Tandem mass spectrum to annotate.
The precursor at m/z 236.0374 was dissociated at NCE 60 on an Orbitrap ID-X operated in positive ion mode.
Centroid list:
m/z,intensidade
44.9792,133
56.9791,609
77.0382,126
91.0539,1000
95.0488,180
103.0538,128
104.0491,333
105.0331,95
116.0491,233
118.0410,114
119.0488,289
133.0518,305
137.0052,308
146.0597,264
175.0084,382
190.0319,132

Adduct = [M+H]+
Neutral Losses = CH2O2 (formic acid (or H2O + CO)) to 190.0319
Formula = C11H9NO3S
Rdbe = 8
Smiles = COc1ccccc1-c1nc(C(=O)O)cs1
